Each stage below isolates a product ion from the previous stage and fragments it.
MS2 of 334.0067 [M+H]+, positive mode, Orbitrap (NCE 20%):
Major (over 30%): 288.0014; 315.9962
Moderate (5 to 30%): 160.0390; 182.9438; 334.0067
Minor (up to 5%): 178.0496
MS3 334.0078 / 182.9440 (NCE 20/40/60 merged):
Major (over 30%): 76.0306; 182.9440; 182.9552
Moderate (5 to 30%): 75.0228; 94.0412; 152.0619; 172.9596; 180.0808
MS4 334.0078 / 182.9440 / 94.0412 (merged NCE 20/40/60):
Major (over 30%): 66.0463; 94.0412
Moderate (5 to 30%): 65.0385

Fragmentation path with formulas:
C15H13BrNO3+, minus C8H9NO2 gives C7H4BrO+
Neutral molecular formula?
C15H12BrNO3
Predicted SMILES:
c1cc(CC(=O)O)c(N)c(C(=O)c2ccc(Br)cc2)c1
Identify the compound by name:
Bromfenac
